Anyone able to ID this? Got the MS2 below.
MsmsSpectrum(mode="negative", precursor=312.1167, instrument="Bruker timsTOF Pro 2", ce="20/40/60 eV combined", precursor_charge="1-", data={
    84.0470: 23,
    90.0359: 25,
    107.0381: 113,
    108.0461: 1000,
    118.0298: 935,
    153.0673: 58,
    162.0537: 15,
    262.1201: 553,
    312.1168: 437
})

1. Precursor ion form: [M-H]-
2. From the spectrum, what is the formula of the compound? C14H17F2N3O3
3. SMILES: CC(C(=O)Nc1ccc(OC(F)F)cc1)N1CCNC(=O)C1
